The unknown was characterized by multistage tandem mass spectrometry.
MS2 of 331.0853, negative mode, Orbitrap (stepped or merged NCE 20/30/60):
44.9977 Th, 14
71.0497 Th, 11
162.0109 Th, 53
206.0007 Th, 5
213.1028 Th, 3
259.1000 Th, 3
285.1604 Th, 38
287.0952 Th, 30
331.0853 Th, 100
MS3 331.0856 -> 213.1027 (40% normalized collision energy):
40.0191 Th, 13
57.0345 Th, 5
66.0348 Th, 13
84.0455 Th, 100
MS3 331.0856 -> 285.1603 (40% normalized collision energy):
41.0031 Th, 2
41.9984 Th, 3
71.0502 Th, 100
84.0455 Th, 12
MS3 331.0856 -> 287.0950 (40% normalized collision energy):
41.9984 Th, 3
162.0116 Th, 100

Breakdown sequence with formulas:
C17H16ClN2O3- -(C4H3ClO2)-> C13H13N2O-
C17H16ClN2O3- -(CO2)-> C16H16ClN2O-
adduct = [M-H]-
formula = C17H17ClN2O3
smiles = CC1(C(=O)O)CCCN(C(=O)c2ccc(Cl)c3cccnc23)C1
